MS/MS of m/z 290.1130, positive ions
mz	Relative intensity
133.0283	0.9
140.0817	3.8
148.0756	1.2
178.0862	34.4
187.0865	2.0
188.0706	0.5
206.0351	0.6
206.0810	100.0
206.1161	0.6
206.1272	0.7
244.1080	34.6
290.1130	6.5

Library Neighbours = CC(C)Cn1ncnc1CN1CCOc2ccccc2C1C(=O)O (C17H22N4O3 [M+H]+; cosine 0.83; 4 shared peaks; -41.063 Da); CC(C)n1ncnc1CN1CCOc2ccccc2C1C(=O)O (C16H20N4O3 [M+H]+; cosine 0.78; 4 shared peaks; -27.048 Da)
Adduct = [M+H]+
Neutral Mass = 289.1063
Formula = C14H15N3O4
Smiles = Cc1nc(CN2CCOc3ccccc3C2C(=O)O)no1
Instrument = Orbitrap ID-X
Collision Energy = 20% (normalized)
